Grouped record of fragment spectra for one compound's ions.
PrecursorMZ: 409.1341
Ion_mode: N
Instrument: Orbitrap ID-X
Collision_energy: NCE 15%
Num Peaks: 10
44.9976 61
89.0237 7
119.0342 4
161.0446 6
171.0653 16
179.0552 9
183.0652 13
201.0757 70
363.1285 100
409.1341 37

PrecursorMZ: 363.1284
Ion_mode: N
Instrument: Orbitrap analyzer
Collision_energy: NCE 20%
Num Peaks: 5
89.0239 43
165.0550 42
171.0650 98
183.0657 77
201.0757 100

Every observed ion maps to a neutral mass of 364.1359 from 409.1341 as [M+HCOO]-; 364.1357 from 363.1284 as [M-H]-.
- Which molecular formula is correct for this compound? C15H24O10
- What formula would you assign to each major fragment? from the [M+HCOO]- precursor, 363.1285 C15H23O10-; 201.0757 C9H13O5-; 183.0652 C9H11O4-; 171.0653 C8H11O4-; 44.9976 CHO2-
- What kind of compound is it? Organic oxygen compounds > Organooxygen compounds
- 2D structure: C12C(OC3OC(CO)C(O)C(O)C3O)OCCC1C(O)C1OC12CO
- Chemical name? Dihydrocatalpol
